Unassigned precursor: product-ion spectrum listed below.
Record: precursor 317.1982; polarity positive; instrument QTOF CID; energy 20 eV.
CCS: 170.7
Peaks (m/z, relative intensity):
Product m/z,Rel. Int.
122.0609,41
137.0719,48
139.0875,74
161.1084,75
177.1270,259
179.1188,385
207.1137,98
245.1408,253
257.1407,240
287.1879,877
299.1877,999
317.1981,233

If [M+H]+ is correct, the neutral compound is 317.1982 - 1.0073 = 316.1909 Da.
Of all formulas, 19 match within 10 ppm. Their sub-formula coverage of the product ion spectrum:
C9H26ClFN8O +2.2 ppm, 82%
C17H24N4O2 +3.2 ppm, 100%
C10H21FN10O +8.0 ppm, 100%
Candidate C17H24N4O2 preferred (+3.2 ppm, RDBE 8); candidates such as C10H21FN10O achieve the same coverage only with more heteroatom kinds.
So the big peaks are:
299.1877 C17H23N4O+, loss of water (H2O)
287.1879 C16H23N4O+, loss of formaldehyde (CH2O)
257.1407 C14H17N4O+, loss of C3H8O
245.1408 C13H17N4O+, loss of C4H8O
207.1137 C11H15N2O2+, loss of C6H10N2
179.1188 C10H15N2O+, loss of C7H10N2O
161.1084 C10H13N2+, loss of C7H12N2O2
The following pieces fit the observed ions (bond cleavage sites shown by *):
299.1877 *CCC(NCc1cccc(OC)n1)C(*)c1ccnn1C(C)C
287.1879 *c1cccc(CNC2CCOC2c2ccnn2C(C)C)n1
245.1408 *c1cccc(CNC2CCOC2c2ccnn2*)n1
207.1137 *C1OCCC1NCc1cccc(OC)n1
These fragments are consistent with (2S,3S)-N-[(6-methoxypyridin-2-yl)methyl]-2-[1-(propan-2-yl)-1H-pyrazol-5-yl]oxolan-3-amine, C17H24N4O2 (COc1cccc(CNC2CCOC2c2ccnn2C(C)C)n1).
